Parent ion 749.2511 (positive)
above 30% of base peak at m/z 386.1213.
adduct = [2M+Na]+
formula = C17H16F3N5O
precursor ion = C34H32F6N10NaO2+
instrument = Bruker timsTOF Pro 2
collision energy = 60 eV
ccs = 272.4
